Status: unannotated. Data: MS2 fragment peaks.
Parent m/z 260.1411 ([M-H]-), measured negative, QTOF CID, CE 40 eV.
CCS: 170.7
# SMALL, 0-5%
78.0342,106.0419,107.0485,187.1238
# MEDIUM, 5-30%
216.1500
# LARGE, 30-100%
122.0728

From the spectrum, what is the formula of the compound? C14H19N3O2
Output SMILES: CCc1cc(N2CC(C(=O)O)C(C3CC3)C2)ncn1
